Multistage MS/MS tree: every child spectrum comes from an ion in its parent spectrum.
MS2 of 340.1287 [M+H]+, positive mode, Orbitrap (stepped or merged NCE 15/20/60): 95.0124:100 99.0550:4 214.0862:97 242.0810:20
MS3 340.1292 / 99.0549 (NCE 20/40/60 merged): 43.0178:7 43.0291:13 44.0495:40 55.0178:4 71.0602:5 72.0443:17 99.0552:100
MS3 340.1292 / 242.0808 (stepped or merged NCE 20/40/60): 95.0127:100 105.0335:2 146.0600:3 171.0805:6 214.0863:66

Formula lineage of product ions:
C18H18N3O4+, minus C14H11NO3 gives C4H7N2O+
C18H18N3O4+, minus C4H6N2O gives C14H12NO3+
Question: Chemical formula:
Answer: C18H17N3O4
Question: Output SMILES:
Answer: Cc1cc(NC(=O)C(Cc2ccccc2)NC(=O)c2ccco2)no1
